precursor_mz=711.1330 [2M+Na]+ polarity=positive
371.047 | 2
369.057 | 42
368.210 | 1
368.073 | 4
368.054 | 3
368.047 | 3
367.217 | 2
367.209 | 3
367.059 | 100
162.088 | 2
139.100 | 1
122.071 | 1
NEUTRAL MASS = 344.0710
FORMULA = C13H17ClN4O3S
SMILES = COc1cc(Cl)ccc1S(=O)(=O)Nc1nc(C(C)C)nn1C
NAME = 4-chloro-2-methoxy-N-[1-methyl-3-(propan-2-yl)-1H-1,2,4-triazol-5-yl]benzene-1-sulfonamide
INSTRUMENT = Bruker timsTOF Pro 2
COLLISION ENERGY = 60 eV
CCS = 265.0
